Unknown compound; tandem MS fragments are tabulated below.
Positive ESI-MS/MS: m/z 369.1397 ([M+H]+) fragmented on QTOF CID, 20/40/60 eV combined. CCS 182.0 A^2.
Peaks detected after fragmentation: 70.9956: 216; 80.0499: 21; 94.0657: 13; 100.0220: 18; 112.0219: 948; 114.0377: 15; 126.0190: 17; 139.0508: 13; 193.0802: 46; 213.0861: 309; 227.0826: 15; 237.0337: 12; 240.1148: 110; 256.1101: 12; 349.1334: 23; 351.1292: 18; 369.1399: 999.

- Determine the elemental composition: C16H21FN4O3S
- Give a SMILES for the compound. COc1cc(C(=O)N(C)CC2CC(F)CN2Cc2csc(C)n2)on1
